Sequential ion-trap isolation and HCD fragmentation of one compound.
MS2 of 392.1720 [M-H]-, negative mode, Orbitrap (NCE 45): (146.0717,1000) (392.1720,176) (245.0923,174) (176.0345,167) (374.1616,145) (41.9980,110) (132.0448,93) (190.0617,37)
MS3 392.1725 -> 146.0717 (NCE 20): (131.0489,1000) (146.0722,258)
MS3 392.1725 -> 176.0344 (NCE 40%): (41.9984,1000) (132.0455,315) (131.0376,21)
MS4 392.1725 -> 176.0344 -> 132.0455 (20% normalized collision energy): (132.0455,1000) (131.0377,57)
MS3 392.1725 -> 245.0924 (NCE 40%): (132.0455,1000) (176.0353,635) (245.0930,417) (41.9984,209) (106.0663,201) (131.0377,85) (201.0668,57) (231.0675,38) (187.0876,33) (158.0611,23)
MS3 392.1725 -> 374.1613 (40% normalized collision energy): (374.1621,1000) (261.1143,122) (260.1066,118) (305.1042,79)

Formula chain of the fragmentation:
C21H22N5O3- -(C13H14N2O3)-> C8H8N3-
C21H22N5O3- -(C8H9N3)-> C13H13N2O3-
C21H22N5O3- -(H2O)-> C21H20N5O2-
What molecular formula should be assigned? C21H23N5O3. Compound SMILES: Cc1c(NC(=O)c2cnc3c(c2)c(C)nn3C)cccc1C(=O)N1CCOCC1.
